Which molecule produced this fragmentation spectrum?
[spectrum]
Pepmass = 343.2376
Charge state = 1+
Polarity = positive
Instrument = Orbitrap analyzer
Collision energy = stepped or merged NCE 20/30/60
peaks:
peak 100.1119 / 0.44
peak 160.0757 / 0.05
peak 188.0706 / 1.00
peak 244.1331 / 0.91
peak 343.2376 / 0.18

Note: [M+H]+ assumed; M = 343.2376 - 1.0073 = 342.2303 Da.
Got 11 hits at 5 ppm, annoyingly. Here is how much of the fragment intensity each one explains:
C11H28F2N8O2 0.0 ppm, 56%
C21H30N2O2 -1.2 ppm, 100%
C16H31ClN6 +1.3 ppm, 21%
C12H32FN6O2P -1.5 ppm, 100%
C13H32ClFN6O -2.0 ppm, 98%
Tie-break: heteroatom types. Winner C21H30N2O2 (-1.2 ppm, RDBE 8); runner-up C12H32FN6O2P needs more element kinds.
With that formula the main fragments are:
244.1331 C15H18NO2+, loss of C6H13N
188.0706 C11H10NO2+, loss of C10H21N
160.0757 C10H10NO+, loss of C11H21NO
100.1119 C6H14N+, loss of C15H17NO2
Taken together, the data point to Cc1[nH]c2ccc(OCC(C)C)cc2c(=O)c1CN1CCC(C)CC1 (C21H30N2O2).
Be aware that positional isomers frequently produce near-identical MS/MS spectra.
